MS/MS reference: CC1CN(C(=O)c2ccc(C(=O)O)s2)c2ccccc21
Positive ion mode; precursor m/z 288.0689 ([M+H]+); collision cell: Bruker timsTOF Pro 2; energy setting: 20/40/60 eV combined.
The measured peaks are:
> 30 %: 154.980 288.070 110.990
5–30 %: 82.995 156.977
≤ 5 %: 160.076 132.081 134.097 118.065 142.066 115.055 117.058
